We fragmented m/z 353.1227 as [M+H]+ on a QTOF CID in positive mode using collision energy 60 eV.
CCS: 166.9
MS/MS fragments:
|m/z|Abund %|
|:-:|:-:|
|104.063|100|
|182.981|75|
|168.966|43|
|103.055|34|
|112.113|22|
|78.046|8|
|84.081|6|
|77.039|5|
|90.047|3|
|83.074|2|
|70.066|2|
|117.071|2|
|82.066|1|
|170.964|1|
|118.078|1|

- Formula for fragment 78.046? C6H6+
- Identify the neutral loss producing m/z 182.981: C9H18N2O
- Molecular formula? C17H25BrN2O
- Unsaturation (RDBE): 6
- Any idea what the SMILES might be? CC(CC(=O)N1CCCC(C(C)N)C1)c1ccccc1Br
